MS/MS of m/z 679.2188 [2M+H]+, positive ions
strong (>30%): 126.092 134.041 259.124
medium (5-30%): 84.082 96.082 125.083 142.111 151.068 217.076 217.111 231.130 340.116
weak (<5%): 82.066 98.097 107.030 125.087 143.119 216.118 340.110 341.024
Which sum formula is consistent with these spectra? C15H18FN3O3S
Which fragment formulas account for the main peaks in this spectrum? 126.092 C7H12NO+; 96.082 C6H10N+; 84.082 C5H10N+
What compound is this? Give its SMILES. CC1(C)NC(=O)CCC1NS(=O)(=O)Cc1ccc(F)cc1C#N
What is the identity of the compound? 1-(2-cyano-4-fluorophenyl)-N-(2,2-dimethyl-6-oxopiperidin-3-yl)methanesulfonamide
Instrument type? Bruker timsTOF Pro 2
Which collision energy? 60 eV
CCS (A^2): 237.9
